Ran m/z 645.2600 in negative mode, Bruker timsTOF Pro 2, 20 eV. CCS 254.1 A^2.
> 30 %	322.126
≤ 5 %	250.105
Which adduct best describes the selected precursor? [2M-H]-. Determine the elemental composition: C17H19F2NO3. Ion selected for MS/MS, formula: C34H37F4N2O6-. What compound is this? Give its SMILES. O=C(O)CCN(Cc1ccc(F)c(F)c1)C(=O)C1CC1C1CC1.
